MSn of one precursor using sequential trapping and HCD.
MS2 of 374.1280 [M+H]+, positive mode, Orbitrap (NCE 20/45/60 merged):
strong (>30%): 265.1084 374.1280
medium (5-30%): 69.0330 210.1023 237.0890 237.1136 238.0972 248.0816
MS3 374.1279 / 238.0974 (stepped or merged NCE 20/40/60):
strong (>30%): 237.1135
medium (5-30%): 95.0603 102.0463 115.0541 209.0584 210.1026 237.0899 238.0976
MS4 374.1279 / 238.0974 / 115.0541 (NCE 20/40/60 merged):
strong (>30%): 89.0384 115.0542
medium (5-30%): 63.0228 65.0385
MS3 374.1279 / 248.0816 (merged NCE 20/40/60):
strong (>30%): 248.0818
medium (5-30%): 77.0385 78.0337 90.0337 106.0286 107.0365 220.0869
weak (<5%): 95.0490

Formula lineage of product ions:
C17H20N5O3S+, minus C3H8N2O2S gives C14H12N3O+
C17H20N5O3S+, minus C2H10N2O2S gives C15H10N3O+
formula: C17H19N5O3S
name: N~6~,N~6~-DIMETHYL-9-OXO-2-PHENYL-5,7,8,9-TETRAHYDROPYRAZOLO[1,5-A]PYRIDO[3,4-D]PYRIMIDINE-6(1H)-SULFONAMIDE
smiles: CN(C)S(=O)(=O)N1CCc2c(nc3cc(-c4ccccc4)[nH]n3c2=O)C1
